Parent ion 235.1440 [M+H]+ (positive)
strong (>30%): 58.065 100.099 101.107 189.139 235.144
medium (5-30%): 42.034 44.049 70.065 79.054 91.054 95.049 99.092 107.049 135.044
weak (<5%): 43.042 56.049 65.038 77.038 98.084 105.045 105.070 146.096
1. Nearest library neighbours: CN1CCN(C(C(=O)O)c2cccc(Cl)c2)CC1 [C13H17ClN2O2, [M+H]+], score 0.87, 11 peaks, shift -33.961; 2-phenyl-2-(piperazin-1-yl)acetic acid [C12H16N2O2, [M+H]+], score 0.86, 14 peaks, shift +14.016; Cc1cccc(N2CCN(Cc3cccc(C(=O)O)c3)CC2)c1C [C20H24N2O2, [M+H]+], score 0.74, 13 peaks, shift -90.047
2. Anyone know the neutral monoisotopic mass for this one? 234.1368
3. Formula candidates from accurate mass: C13H18N2O2 (-0.4 ppm), C8H19ClN6 (+3.2 ppm), C6H18N8S (-3.4 ppm)
4. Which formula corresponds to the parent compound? C13H18N2O2
5. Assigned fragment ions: 101.107 C5H13N2+, 100.099 C5H12N2+, 58.065 C3H8N+
6. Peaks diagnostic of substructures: 91.054 = benzyl/tropylium
7. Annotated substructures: carboxylic acid; tertiary amine; benzene ring; piperazine
8. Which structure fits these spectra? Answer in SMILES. CN1CCN(C(C(=O)O)c2ccccc2)CC1
9. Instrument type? Orbitrap ID-X, MSn scans merged into one pseudo-MS2
10. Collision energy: merged NCE 20/30/40/60
